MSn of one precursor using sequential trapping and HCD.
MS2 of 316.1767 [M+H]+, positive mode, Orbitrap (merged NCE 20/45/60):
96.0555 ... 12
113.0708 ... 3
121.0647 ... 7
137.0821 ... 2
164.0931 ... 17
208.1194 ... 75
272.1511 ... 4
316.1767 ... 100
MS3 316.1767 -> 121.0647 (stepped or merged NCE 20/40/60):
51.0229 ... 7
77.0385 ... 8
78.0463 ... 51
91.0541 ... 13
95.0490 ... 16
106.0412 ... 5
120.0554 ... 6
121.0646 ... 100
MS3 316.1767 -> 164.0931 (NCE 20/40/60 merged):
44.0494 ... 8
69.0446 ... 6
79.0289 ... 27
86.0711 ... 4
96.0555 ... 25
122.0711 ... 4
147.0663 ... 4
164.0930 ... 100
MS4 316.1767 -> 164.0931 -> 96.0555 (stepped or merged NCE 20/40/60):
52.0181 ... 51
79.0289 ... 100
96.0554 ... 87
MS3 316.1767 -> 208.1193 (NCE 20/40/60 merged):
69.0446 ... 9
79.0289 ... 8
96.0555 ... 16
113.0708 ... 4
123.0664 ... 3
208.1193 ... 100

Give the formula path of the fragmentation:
C16H22N5O2+ -(C8H13N5O)-> C8H9O+
C16H22N5O2+ -(C9H12O2)-> C7H10N5+
C16H22N5O2+ -(C7H8O)-> C9H14N5O+
FORMULA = C16H21N5O2
SMILES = COc1ccc(Cc2c(N)nc(N3CCOCC3)nc2N)cc1
